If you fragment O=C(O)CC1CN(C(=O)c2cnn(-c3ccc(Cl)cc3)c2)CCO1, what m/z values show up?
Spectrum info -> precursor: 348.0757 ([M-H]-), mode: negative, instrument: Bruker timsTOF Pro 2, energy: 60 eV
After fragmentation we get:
mz,intensity
126.012,100
203.001,88
177.022,68
175.006,63
150.011,58
139.029,16
167.025,10
159.056,6
132.034,5
65.998,4
106.017,3
90.034,3
141.046,3
154.007,2
65.015,2
177.067,2
Ion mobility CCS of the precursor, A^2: 179.1
